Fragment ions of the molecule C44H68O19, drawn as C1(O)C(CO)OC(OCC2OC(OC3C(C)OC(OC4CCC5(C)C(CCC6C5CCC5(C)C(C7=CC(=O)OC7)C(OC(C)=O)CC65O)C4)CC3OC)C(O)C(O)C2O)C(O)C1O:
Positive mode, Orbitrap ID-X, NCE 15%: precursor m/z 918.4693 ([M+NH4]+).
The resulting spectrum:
171.0654 (17), 203.0916 (100), 365.1441 (32), 375.2536 (4)
